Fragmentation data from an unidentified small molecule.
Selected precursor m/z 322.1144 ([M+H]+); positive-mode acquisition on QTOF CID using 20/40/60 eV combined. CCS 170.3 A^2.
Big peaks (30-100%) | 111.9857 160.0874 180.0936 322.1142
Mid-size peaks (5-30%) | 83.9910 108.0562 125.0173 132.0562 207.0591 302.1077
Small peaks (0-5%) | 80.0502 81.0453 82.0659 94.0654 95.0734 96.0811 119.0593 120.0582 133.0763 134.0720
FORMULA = C14H16FN5OS
SMILES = CN(CC1CC(F)CN1c1cccnn1)C(=O)c1cscn1
